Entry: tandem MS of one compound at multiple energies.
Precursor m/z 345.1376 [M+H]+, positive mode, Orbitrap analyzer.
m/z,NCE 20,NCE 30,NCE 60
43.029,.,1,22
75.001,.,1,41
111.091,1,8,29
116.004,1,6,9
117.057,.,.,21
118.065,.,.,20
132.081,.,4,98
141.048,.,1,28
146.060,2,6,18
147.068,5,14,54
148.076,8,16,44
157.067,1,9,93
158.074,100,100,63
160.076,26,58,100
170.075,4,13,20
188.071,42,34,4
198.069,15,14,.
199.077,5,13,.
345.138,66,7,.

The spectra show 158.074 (C6H12N3S+) as the strongest signal at low energy, with 160.076 (C10H10NO+) taking its place at high energy.
Assign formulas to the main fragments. 199.077 C8H13N3OS+, 198.069 C8H12N3OS+, 188.071 C11H10NO2+, 170.075 C7H12N3S+, 160.076 C10H10NO+, 158.074 C6H12N3S+, 157.067 C6H11N3S+, 148.076 C9H10NO+. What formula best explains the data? C17H20N4O2S. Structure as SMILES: n1nc(CC(C)C)sc1NC(=O)COc1cccc2c1ccn2C. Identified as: N-(5-isobutyl-1,3,4-thiadiazol-2-yl)-2-[(1-methyl-1H-indol-4-yl)oxy]acetamide.
